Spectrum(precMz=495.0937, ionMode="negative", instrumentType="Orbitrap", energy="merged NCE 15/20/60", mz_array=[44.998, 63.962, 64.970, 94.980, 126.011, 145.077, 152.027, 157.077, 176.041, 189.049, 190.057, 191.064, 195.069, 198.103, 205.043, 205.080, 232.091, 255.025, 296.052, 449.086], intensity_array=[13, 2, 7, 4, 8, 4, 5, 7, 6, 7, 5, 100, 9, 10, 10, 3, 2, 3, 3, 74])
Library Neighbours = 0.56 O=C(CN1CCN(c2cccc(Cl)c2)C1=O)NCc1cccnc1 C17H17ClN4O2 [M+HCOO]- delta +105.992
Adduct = [M+HCOO]-
Neutral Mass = 450.0951
Formula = C20H23ClN4O2S2
Precursor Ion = C21H24ClN4O4S2-
Fragments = 449.086 C20H22ClN4O2S2-, 195.069 C10H12ClN2-, 191.064 C10H11N2S-
Class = Piperazines
Name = 1-(3-CHLOROPHENYL)-4-{[2,5-DIMETHYL-4-(3-METHYL-1H-PYRAZOL-5-YL)THIOPHEN-3-YL]SULFONYL}PIPERAZINE
Smiles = Cc1cc(-c2c(C)sc(C)c2S(=O)(=O)N2CCN(c3cccc(Cl)c3)CC2)n[nH]1
